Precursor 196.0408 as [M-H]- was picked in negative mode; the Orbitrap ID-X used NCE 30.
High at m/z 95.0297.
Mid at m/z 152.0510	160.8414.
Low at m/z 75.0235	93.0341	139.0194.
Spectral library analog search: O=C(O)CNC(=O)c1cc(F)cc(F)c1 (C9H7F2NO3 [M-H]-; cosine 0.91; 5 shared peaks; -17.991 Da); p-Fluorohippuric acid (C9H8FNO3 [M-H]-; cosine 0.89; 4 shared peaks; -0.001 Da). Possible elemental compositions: C4H9ClFN5O (+0.6 ppm), C5H7N7S (-1.5 ppm), C12H7NO2 (+2.0 ppm), C6H13Cl2N3 (-2.9 ppm), C9H8FNO3 (-3.8 ppm); 6 CHNOPSFCl formulas within 5 ppm. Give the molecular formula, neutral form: C9H8FNO3. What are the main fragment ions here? 152.0510 C8H7FNO-; 95.0297 C6H4F-; 75.0235 C6H3-. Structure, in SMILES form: O=C(O)CNC(=O)c1cccc(F)c1.
